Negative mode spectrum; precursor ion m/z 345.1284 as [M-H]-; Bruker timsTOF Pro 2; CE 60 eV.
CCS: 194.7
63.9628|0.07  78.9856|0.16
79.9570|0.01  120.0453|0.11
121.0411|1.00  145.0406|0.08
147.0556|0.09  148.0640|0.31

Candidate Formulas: C18H22N2O3S (+1.6 ppm), C13H22F4N2O2S (+5.4 ppm), C10H19ClN10O2 (-7.0 ppm); 79 CHNOPSFCl formulas within 10 ppm
Formula: C18H22N2O3S
Precursor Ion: C18H21N2O3S-
Smiles: COc1cc(NC2CC(c3ccccc3)C2)ccc1NS(C)(=O)=O
